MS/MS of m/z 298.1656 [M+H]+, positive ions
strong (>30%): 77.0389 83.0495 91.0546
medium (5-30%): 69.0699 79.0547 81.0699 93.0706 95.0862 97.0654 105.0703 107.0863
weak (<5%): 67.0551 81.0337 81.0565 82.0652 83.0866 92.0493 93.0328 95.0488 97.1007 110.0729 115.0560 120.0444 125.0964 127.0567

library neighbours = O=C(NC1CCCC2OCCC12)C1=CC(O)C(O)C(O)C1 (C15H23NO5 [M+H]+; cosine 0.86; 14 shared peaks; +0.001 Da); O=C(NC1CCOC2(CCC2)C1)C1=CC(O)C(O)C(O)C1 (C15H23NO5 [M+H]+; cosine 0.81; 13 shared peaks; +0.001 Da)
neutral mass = 297.1576
candidate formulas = C8H23N7O3S (+0.1 ppm), C11H19F4N5 (+2.2 ppm), C15H23NO5 (+2.4 ppm), C8H21ClFN9 (-3.1 ppm), C8H20FN7O4 (+7.5 ppm); 18 CHNOPSFCl formulas within 10 ppm
formula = C15H23NO5
diagnostic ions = 69.0699 = prenyl cation
smiles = CC1(C)C(NC(=O)C2=CC(O)C(O)C(O)C2)C2CCOC21
instrument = Bruker timsTOF Pro 2
collision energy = 60 eV
ccs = 175.2
